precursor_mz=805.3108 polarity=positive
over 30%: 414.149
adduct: [2M+Na]+
formula: C21H23F2NO4
rdbe: 10
instrument: Bruker timsTOF Pro 2
collision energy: 20 eV
ccs: 279.7
